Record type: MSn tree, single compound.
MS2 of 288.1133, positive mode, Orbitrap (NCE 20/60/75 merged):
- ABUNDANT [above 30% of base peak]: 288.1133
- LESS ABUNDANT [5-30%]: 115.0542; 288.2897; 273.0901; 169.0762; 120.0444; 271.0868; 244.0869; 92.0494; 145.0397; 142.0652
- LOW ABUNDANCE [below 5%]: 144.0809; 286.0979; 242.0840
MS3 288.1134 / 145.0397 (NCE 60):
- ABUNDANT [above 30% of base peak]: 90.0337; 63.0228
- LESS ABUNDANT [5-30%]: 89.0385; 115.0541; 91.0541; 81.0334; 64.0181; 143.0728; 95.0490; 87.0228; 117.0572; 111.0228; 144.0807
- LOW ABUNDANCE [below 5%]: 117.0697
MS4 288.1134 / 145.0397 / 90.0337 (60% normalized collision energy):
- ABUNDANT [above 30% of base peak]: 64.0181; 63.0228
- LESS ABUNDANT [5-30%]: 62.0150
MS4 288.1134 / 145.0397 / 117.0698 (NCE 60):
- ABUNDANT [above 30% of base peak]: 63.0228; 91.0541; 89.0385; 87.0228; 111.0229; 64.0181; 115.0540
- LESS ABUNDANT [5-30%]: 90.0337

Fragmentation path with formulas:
C18H14N3O+, minus C10H9N gives C8H5N2O+, minus C2HNO gives C6H4N+
{"adduct": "[M+H]+", "formula": "C18H13N3O", "name": "Rutaecarpine", "smiles": "O=c1c2ccccc2nc2n1CCc1c-2[nH]c2ccccc12", "main_family": "Rutaceae"}
